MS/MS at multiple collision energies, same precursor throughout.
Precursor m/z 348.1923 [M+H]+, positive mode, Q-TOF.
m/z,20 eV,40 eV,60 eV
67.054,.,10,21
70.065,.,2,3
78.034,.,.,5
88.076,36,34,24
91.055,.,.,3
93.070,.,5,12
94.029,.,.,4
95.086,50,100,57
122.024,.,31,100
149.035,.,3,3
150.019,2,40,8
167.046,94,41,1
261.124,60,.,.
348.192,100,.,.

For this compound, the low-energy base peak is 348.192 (C18H26N3O4+) and the high-energy base peak is 122.024 (C6H4NO2+).
Fragment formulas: 261.124 C14H17N2O3+; 167.046 C7H7N2O3+; 150.019 C7H4NO3+; 122.024 C6H4NO2+; 95.086 C7H11+; 93.070 C7H9+; 88.076 C4H10NO+; 67.054 C5H7+
Proposed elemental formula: C18H25N3O4
Write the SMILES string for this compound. CC(NC(=O)c1ccc(C(=O)O)cn1)C1(N2CCOCC2)CCCC1
